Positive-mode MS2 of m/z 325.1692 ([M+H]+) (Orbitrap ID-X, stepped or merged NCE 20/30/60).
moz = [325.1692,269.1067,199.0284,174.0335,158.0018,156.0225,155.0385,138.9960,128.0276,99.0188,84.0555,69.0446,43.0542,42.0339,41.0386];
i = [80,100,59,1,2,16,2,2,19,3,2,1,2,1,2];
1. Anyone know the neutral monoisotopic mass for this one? 324.1620
2. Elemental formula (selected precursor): C15H25N4O2S+
3. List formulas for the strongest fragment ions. 269.1067 C11H17N4O2S+; 199.0284 C6H7N4O2S+
4. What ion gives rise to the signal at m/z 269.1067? C11H17N4O2S+
5. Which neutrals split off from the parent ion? C4H8 (butene) to 269.1067
6. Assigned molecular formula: C15H24N4O2S
7. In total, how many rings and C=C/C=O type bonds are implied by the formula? 6
8. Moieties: thioether; imidazole; pyrimidine
9. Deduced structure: CCCCCn1c(SC(C)CC)nc2c1c(=O)[nH]c(=O)n2C
